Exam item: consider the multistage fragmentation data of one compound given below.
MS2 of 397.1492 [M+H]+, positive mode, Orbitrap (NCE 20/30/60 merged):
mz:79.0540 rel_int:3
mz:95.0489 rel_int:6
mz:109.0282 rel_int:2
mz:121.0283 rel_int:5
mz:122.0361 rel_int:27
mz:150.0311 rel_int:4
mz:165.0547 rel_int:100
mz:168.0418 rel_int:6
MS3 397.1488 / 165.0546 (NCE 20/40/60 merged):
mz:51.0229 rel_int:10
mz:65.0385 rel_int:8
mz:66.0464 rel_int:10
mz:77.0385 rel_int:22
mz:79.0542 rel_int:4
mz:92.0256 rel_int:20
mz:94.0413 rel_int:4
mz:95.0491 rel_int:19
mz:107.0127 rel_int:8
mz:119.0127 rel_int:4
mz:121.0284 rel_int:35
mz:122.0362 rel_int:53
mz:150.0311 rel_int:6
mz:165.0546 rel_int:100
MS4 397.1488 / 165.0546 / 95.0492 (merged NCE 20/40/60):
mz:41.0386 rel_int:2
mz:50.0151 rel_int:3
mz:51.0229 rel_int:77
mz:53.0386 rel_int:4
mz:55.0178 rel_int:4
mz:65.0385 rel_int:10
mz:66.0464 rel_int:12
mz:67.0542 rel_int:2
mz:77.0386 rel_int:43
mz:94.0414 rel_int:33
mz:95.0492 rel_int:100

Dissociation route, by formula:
C18H20F3N4O3+, minus C9H11F3N4 gives C9H9O3+, minus C3H2O2 gives C6H7O+
Q: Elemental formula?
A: C18H19F3N4O3
Q: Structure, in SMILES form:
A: COc1cccc(C(=O)N2CCN(c3ccc(C(F)(F)F)nn3)CC2)c1OC
